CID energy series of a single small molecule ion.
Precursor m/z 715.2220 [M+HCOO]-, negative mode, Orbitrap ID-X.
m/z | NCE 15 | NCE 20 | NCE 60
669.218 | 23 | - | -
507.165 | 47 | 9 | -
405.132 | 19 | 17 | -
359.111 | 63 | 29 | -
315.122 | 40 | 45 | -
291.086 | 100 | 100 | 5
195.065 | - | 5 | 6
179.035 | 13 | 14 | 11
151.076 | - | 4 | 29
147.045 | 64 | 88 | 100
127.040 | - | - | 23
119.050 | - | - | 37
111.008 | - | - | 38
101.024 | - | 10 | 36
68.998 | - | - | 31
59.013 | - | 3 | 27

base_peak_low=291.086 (C15H15O6-); base_peak_high=147.045 (C9H7O2-)
Q: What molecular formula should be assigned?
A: C34H38O14
Q: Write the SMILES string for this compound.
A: c1ccccc1C=CC(=O)OCC=C1C(OC2OC(CO)C(O)C(O)C2O)OC=C(C(=O)OC)C1CC(=O)OCCc1ccc(O)cc1
